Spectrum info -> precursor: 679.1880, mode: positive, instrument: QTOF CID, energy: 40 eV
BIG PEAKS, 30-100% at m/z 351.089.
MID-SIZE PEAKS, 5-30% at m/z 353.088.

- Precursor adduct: [2M+Na]+
- MolecularFormula: C16H16N4O2S
